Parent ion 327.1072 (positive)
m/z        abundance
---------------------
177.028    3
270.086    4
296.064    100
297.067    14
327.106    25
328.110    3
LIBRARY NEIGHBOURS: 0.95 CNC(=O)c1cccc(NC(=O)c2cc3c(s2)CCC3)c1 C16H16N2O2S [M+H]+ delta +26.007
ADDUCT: [M+H]+
FORMULA: C14H13F3N4O2
NEUTRAL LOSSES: CH5N (methylamine) to 296.064
NAME: N-[3-(methylcarbamoyl)phenyl]-1-(2,2,2-trifluoroethyl)-1H-pyrazole-4-carboxamide
SMILES: CNC(=O)c1cccc(NC(=O)c2cnn(CC(F)(F)F)c2)c1
INSTRUMENT: Bruker timsTOF Pro 2
COLLISION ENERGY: 20 eV
CCS: 178.3
